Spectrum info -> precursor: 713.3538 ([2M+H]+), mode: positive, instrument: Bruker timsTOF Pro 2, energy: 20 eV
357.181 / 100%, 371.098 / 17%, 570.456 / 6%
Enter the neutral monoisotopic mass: 356.1736
Formula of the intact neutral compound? C20H24N2O4
